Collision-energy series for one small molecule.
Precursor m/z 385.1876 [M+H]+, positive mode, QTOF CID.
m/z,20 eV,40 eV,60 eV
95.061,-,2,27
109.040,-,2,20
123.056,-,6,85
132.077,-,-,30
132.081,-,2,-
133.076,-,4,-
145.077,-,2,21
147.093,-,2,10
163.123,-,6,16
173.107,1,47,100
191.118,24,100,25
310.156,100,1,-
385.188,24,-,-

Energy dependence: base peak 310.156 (C18H20N3O2+) at low CE -> 173.107 (C11H13N2+) at high CE.
{"fragments": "310.156 C18H20N3O2+, 191.118 C11H15N2O+, 173.107 C11H13N2+, 163.123 C10H15N2+, 145.077 C9H9N2+, 123.056 C6H7N2O+, 109.040 C5H5N2O+, 95.061 C5H7N2+", "formula": "C20H24N4O4", "smiles": "Cn1cc(C(=O)Nc2ccc(C(=O)NCC(=O)O)cc2)c(C2CCCCC2)n1"}
